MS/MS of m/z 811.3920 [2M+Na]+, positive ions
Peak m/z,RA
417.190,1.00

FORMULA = C22H26N4O3
FRAGMENTS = 417.190 C22H26N4NaO3+
INSTRUMENT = Bruker timsTOF Pro 2
COLLISION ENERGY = stepped 20/40/60 eV
CCS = 282.1
